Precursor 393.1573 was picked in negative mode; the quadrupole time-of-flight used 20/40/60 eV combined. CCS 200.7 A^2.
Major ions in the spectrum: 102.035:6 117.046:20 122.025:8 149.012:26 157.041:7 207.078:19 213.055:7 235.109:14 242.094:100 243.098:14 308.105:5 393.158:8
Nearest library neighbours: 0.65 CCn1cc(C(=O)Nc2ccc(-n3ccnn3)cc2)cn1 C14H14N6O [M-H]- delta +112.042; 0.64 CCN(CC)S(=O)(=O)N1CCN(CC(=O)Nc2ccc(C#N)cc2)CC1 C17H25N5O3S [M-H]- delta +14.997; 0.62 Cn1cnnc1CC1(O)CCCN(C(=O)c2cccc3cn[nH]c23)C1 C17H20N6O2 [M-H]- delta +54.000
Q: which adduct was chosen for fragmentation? [M-H]-
Formulas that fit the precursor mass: C21H22N4O4 (+1.2 ppm), C20H27ClN2O4 (-3.4 ppm), C17H28ClFN2O5 (-6.3 ppm), C19H21F3N4O2 (+7.4 ppm); 118 CHNOPSFCl formulas within 10 ppm
Which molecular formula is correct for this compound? C21H22N4O4
Give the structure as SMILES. c1cc(C#N)ccc1NCC(=O)N(CC)CC(=O)Nc1ccc2c(c1)OCCO2
